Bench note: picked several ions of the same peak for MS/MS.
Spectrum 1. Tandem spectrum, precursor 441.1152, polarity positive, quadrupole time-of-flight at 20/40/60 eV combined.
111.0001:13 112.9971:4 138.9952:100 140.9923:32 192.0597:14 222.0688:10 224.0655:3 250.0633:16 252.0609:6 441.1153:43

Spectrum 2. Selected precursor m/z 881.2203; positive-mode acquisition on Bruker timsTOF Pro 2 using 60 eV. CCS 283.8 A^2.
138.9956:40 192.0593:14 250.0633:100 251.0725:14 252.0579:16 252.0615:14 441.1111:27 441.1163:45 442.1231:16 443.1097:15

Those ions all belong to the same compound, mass 440.1079 from 441.1152 as [M+H]+, 440.1065 from 881.2203 as [2M+H]+.
1. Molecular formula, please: C22H21ClN4O2S
2. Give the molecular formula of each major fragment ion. from the [M+H]+ precursor, 250.0633 C13H13ClNO2+; 222.0688 C12H13ClNO+; 192.0597 C9H10N3S+; 138.9952 C7H4ClO+; 111.0001 C6H4Cl+
3. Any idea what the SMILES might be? O=C(Nc1nnc(Cc2ccccc2)s1)C1CCCN(C(=O)c2ccc(Cl)cc2)C1
